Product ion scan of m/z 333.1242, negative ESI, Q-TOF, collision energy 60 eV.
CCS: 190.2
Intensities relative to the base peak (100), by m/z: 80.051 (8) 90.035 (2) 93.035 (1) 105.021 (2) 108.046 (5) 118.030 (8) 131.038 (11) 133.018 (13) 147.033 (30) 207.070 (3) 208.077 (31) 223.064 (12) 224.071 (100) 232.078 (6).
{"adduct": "[M-H]-", "neutral_mass": "334.1317", "fragments": "224.071 C14H10NO2-, 208.077 C14H10NO-, 147.033 C8H5NO2-", "formula": "C20H18N2O3", "rdbe": "13", "name": "N-(5-benzyl-2-hydroxyphenyl)-1-methyl-2-oxo-1,2-dihydropyridine-4-carboxamide", "smiles": "Cn1ccc(C(=O)Nc2cc(Cc3ccccc3)ccc2O)cc1=O"}
